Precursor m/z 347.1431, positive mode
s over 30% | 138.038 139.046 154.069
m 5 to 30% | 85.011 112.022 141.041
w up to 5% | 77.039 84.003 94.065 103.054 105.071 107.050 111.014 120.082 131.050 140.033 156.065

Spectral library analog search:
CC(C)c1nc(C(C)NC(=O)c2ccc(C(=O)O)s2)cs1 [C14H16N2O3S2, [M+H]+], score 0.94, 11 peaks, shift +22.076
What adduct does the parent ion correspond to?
[M+H]+
What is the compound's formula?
C18H22N2O3S
What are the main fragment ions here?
154.069 C8H12NS+, 139.046 C7H9NS+, 138.038 C7H8NS+
Which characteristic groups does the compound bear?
carboxylic acid; amide; benzene ring; thiazole
Structure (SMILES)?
CC(C)c1nc(C(C)NC(=O)CCc2ccc(C(=O)O)cc2)cs1
Which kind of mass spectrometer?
Bruker timsTOF Pro 2
CE:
60 eV
Collision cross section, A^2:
174.5
